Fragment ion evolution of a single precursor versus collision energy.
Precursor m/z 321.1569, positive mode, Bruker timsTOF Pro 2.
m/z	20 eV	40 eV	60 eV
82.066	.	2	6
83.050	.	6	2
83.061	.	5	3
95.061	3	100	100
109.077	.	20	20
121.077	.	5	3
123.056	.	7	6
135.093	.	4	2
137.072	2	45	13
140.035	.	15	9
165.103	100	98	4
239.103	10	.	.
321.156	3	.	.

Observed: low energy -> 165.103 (C9H13N2O+) base peak; high energy -> 95.061 (C5H7N2+) base peak.
- How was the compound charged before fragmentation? [M+H]+
- Candidate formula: C15H20N4O4
- Report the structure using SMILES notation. COCc1cc(C(=O)NC2CCCOC2c2cnn(C)c2)no1
